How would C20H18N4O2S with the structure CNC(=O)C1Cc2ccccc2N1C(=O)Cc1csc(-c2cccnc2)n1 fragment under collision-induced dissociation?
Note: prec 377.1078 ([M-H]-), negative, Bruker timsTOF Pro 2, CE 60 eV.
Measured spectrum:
68.980 : 9 C3HS- | 96.976 : 4 | 116.050 : 100 C8H6N- | 118.067 : 4 C8H8N- | 141.046 : 2 C9H5N2- | 144.046 : 13 C9H6NO- | 175.088 : 2 C10H11N2O-
